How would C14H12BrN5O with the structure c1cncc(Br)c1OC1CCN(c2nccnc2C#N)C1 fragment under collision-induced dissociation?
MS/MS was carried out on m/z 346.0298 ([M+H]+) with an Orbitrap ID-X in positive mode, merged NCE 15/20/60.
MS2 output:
173.0823 100
173.9550 57
156.0556 32
346.0296 18
146.0714 13
94.0400 7
131.0353 4
119.0604 4
95.0366 4
171.0667 3
172.0746 3
149.0459 2
